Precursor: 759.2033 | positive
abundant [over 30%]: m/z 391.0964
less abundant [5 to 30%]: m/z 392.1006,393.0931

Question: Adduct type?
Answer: [2M+Na]+
Question: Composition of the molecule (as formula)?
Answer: C16H21ClN4O2S
Question: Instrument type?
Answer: Bruker timsTOF Pro 2
Question: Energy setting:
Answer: 60 eV
Question: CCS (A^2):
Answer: 262.1
